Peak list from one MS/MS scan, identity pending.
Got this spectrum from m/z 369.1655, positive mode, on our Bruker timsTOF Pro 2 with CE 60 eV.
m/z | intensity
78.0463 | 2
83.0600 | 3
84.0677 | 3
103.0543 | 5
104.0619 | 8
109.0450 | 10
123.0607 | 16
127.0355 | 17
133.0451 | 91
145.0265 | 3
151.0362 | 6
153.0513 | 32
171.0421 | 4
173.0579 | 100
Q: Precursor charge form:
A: [M+H]+
Q: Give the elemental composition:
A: C16H19F3N6O
Q: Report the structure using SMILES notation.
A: Cc1cc(C(F)(F)F)ccc1CN1CCN(C(=O)Cn2cnnn2)CC1
